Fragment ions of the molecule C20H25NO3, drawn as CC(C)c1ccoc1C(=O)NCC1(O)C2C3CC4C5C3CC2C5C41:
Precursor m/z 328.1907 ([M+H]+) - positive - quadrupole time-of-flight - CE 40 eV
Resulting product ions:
Ion m/z: 77.0388, 79.0544, 81.0713, 91.0548, 109.0281, 109.0648, 115.0542, 119.0503, 129.0706, 137.0604, 142.0777, 154.0867, 157.1014, 310.1814
Height: 22, 67, 42, 261, 59, 71, 36, 52, 135, 1000, 52, 165, 465, 98
assignment: C6H5+, C6H7+, C6H9+, C7H7+, C6H5O2+, C7H9O+, C9H7+, C8H7O+, C10H9+, C8H9O2+, C11H10+, C8H12NO2+, C12H13+, C20H24NO2+
Ion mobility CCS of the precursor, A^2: 181.5
